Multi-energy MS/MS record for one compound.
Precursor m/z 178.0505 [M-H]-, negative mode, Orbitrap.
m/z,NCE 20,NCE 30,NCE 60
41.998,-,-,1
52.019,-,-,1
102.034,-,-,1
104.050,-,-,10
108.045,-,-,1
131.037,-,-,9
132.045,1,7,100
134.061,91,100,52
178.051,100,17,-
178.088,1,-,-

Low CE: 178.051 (C9H8NO3-) most intense. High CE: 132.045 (C8H6NO-) most intense.
fragments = 134.061 C8H8NO-, 132.045 C8H6NO-, 104.050 C7H6N-
formula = C9H9NO3
smiles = O=C(O)c1cc2c([nH]c1=O)CCC2
